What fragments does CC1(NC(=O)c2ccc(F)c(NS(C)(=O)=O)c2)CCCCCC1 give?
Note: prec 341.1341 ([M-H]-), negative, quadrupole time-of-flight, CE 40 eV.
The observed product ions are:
MAJOR at m/z 132.033; 263.157; 341.136.
MODERATE at m/z 76.971; 110.042; 152.039; 153.047; 231.025; 245.167; 262.150.
MINOR at m/z 273.159.
